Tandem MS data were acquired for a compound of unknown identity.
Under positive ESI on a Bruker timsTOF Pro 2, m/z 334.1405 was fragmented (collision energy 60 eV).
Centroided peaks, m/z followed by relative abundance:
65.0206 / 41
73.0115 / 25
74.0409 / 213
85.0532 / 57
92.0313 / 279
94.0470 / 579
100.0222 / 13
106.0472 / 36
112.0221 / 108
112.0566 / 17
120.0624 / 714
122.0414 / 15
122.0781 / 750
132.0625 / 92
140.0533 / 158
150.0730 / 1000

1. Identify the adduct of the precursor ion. [M+H]+
2. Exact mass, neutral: 333.1323
3. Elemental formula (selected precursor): C14H22F2N3O2S+
4. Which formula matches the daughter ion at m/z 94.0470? C3H6F2N+
5. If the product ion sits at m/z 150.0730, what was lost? C8H12N2OS
6. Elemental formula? C14H21F2N3O2S
7. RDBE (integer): 5
8. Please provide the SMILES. CCC(NC(=O)C1COCCN1CC(F)F)c1nc(C)cs1
